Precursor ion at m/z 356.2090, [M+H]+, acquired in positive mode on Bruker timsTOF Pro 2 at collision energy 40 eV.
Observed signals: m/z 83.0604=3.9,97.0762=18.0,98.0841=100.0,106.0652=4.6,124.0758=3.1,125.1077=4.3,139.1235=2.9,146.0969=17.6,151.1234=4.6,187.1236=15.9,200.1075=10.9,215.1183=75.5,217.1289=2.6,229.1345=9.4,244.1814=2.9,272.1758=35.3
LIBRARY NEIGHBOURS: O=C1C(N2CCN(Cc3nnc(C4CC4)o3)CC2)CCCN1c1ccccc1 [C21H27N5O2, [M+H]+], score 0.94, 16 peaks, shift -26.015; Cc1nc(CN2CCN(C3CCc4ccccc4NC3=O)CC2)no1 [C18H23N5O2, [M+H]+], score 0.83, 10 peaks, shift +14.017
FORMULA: C19H25N5O2
SMILES: Cc1nnc(CN2CCN(C3CCCN(c4ccccc4)C3=O)CC2)o1
